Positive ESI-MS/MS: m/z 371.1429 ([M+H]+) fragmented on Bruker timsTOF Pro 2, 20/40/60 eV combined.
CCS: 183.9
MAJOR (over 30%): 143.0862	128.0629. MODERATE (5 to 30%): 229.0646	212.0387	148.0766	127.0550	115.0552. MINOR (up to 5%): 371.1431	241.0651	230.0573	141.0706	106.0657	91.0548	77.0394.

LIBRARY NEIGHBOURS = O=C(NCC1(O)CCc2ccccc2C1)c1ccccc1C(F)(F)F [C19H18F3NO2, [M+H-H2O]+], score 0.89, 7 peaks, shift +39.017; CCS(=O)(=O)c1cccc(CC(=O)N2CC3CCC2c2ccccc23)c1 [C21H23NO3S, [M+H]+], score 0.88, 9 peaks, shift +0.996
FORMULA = C20H22N2O3S
PRECURSOR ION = C20H23N2O3S+
SMILES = CC(=O)Nc1cc(S(=O)(=O)N2CC3CCC2c2ccccc23)ccc1C
